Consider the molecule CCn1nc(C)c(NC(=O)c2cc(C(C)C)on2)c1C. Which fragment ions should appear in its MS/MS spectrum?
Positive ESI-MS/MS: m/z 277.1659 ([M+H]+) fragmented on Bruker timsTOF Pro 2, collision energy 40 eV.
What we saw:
strong [>30%]: 138.0666 [C6H8N3O+] 166.0979 [C8H12N3O+]
medium [5-30%]: 95.0607 [C5H7N2+] 121.0400 [C6H5N2O+] 124.0884 [C6H10N3+]
weak [<5%]: 69.0455 [C3H5N2+] 83.0612 96.0683 [C5H8N2+] 97.0762 [C5H9N2+] 110.0716 [C5H8N3+] 123.0434 [C7H7O2+] 139.1107
